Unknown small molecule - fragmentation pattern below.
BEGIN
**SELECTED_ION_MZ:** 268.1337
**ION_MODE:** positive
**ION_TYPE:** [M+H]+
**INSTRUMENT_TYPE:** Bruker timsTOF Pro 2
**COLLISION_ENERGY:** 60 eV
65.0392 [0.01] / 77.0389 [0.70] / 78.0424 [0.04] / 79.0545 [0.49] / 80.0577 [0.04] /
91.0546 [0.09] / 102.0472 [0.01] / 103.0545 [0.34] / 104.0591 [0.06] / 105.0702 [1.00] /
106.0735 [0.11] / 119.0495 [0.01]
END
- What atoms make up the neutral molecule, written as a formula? C17H17NO2
- Connectivity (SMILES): Cc1ccccc1C(=O)NCc1ccc2c(c1)COC2
